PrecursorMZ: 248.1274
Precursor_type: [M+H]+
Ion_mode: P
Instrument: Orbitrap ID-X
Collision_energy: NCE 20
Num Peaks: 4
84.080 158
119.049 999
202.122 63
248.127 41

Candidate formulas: C8H18N5O2P (+1.3 ppm), C14H17NO3 (-2.9 ppm), C7H14FN7O2 (+3.3 ppm); 6 CHNOPSFCl formulas within 5 ppm
So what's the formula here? C14H17NO3
Determine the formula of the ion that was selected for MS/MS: C14H18NO3+
MS2 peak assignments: 202.122 C13H16NO+; 119.049 C8H7O+; 84.080 C5H10N+
Characteristic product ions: 84.080 = tetrahydropyridinium (piperidine type)
Substructure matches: carboxylic acid, amide, benzene ring, piperidine
Connectivity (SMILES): Cc1cccc(C(=O)N2CCCCC2C(=O)O)c1
Identify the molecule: 1-(3-METHYLBENZOYL)PIPERIDINE-2-CARBOXYLIC ACID
